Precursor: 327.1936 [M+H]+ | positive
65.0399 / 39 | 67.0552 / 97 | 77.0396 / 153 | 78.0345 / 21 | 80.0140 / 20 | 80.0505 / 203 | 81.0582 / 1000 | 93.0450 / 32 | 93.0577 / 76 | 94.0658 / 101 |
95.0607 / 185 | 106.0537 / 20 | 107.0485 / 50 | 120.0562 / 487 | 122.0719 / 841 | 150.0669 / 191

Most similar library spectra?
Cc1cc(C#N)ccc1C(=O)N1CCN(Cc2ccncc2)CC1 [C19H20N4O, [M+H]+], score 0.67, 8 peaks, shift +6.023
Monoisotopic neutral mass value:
326.1855
Possible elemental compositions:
C14H31FN2OS2 (+0.4 ppm), C17H22N6O (+2.5 ppm), C22H24F2 (+5.3 ppm), C14H26N6OS (-7.8 ppm); 33 CHNOPSFCl formulas within 10 ppm
From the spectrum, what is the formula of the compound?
C17H22N6O
Top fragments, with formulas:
150.0669 C7H8N3O+, 122.0719 C6H8N3+, 120.0562 C6H6N3+, 95.0607 C5H7N2+, 93.0450 C5H5N2+, 81.0582 C5H7N+, 80.0505 C5H6N+, 65.0399 C5H5+
Candidate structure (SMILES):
CC(C)Cn1nnc2c1CC(c1nc(-c3ccn(C)c3)no1)CC2
Which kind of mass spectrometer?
Bruker timsTOF Pro 2
CE:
60 eV
Collision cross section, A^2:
181.2
